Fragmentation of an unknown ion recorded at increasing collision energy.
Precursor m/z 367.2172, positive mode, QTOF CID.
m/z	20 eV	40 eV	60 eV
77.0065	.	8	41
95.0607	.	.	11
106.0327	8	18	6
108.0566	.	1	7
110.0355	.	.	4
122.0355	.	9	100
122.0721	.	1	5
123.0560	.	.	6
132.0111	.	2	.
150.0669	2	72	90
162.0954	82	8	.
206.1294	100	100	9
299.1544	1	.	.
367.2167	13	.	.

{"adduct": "[M+H]+", "fragments": "206.1294 C11H16N3O+, 162.0954 C7H16NOS+, 150.0669 C7H8N3O+, 106.0327 C3H8NOS+, 95.0607 C5H7N2+, 77.0065 C2H5OS+", "formula": "C18H30N4O2S", "name": "N-[5-cyclopropyl-1-(2-methylpropyl)-1H-pyrazol-4-yl]-7,7-dimethyl-1-oxo-1lambda4,4-thiazepane-4-carboxamide", "smiles": "CC(C)Cn1ncc(NC(=O)N2CCS(=O)C(C)(C)CC2)c1C1CC1"}
